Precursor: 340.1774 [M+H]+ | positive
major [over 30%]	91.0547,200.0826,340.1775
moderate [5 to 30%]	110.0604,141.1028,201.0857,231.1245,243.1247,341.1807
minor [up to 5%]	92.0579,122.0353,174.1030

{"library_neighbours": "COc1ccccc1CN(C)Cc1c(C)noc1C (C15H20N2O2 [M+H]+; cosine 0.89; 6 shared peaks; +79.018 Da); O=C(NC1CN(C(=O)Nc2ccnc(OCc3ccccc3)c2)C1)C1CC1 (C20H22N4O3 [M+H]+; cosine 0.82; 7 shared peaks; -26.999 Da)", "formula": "C18H21N5O2", "precursor_ion": "C18H22N5O2+", "name": "1-(1-benzyl-1H-pyrazol-4-yl)-3-[(3,5-dimethyl-1,2-oxazol-4-yl)methyl]-3-methylurea", "smiles": "Cc1noc(C)c1CN(C)C(=O)Nc1cnn(Cc2ccccc2)c1", "instrument": "Bruker timsTOF Pro 2", "collision_energy": "20 eV", "ccs": "187.2"}
